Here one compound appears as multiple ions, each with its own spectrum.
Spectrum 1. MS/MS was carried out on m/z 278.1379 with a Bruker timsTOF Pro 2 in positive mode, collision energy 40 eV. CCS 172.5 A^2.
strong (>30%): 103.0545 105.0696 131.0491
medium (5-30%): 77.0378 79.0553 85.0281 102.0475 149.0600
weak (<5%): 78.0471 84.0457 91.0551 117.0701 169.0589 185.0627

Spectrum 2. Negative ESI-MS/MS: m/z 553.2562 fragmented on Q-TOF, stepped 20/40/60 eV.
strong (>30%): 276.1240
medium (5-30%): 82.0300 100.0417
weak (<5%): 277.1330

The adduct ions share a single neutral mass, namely 277.1306 from 278.1379 as [M+H]+; 277.1317 from 553.2562 as [2M-H]-.
Q: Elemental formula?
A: C15H19NO4
Q: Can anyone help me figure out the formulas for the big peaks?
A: from the [2M-H]- precursor, 276.1240 C15H18NO4-; 100.0417 C4H6NO2-; 82.0300 C4H4NO-
Q: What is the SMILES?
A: CCOC1CC1C(=O)NCCc1ccc(C(=O)O)cc1
